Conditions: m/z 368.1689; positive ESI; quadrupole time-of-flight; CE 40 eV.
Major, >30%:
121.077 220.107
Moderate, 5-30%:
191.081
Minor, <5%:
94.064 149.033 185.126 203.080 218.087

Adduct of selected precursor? [M+H]+. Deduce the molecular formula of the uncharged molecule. C17H20F3N5O. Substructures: amide; piperidine; pyrazole; trifluoromethyl. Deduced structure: O=C(C1CCc2[nH]ncc2C1)N1CCCC(c2cc(C(F)(F)F)[nH]n2)C1.
